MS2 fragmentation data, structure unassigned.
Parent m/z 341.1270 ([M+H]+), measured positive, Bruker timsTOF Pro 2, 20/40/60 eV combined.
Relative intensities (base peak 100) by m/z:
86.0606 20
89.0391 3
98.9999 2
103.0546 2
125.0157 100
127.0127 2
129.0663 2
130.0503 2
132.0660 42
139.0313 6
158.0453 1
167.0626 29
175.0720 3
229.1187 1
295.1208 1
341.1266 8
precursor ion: C16H22ClN2O4+
fragments: 167.0626 C10H12Cl+, 132.0660 C5H10NO3+, 125.0157 C7H6Cl+, 89.0391 C7H5+, 86.0606 C4H8NO+
diagnostic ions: 125.0157 = chlorobenzyl
formula: C16H21ClN2O4
rdbe: 7
groups: carboxylic acid; urea; benzene ring; morpholine; aryl chloride
smiles: CC(C)C(NC(=O)N1CCOC(C(=O)O)C1)c1ccc(Cl)cc1
